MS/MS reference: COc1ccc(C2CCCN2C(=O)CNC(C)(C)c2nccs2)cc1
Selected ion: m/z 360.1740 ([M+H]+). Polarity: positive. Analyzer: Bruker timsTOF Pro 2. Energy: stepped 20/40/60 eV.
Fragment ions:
S [>30%]	126.038 161.097 275.176
M [5-30%]	127.088 146.074 235.145
W [<5%]	70.067 91.055 119.050 121.066 129.071 178.124 360.175
Collision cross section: 183.3
